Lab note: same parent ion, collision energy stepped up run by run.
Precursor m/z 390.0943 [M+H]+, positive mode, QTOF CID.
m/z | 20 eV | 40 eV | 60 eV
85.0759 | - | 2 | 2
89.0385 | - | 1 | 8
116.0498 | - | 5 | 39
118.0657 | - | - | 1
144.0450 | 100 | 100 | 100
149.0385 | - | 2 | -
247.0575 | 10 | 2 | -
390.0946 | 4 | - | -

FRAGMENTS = 144.0450 C9H6NO+; 116.0498 C8H6N+
FORMULA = C18H19N3O3S2
SMILES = Cc1ccc(S(=O)(=O)N2CCN(C(=O)c3c[nH]c4ccccc34)CC2)s1
NAME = 3-{4-[(5-methylthiophen-2-yl)sulfonyl]piperazine-1-carbonyl}-1H-indole
